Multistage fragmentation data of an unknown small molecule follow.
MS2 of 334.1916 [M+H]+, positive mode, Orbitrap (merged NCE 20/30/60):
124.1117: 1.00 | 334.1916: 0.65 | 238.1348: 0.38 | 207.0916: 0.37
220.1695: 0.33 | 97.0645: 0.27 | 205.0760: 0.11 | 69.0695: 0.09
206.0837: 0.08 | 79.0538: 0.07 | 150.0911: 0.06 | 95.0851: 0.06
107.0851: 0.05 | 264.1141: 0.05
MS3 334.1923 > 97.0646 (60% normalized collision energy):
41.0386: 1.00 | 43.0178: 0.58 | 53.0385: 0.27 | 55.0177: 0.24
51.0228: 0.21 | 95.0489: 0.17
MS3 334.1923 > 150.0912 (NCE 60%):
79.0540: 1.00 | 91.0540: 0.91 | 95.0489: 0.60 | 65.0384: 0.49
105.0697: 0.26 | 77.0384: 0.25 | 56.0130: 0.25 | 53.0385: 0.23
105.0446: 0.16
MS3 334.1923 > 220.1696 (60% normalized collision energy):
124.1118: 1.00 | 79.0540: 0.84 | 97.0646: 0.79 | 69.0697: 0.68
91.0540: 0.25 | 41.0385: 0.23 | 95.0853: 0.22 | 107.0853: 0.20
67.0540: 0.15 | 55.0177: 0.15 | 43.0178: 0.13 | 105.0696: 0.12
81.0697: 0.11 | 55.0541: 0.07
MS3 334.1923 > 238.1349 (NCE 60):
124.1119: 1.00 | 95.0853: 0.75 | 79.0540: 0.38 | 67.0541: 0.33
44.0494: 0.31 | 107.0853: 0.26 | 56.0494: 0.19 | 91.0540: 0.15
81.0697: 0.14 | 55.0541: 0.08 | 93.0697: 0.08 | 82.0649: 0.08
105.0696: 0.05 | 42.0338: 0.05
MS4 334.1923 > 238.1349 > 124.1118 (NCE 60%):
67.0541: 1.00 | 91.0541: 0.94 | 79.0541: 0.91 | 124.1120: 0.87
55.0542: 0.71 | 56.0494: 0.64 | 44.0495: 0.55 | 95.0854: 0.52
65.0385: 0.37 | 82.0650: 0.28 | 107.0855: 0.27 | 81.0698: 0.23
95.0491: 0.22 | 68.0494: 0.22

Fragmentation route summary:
C18H25FN3O2+ -(C12H16FN3O)-> C6H9O+
C18H25FN3O2+ -(C9H13FN2O)-> C9H12NO+
C18H25FN3O2+ -(C4H3FN2O)-> C14H22NO+
C18H25FN3O2+ -(C6H8O)-> C12H17FN3O+ -(C4H3FN2O)-> C8H14N+
{"formula": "C18H24FN3O2", "name": "2-{[2-(2,2-dimethylcyclopropanecarbonyl)-octahydrocyclopenta[c]pyrrol-3a-yl]methoxy}-5-fluoropyrimidine", "smiles": "CC1(C)CC1C(=O)N1CC2CCCC2(COc2ncc(F)cn2)C1"}
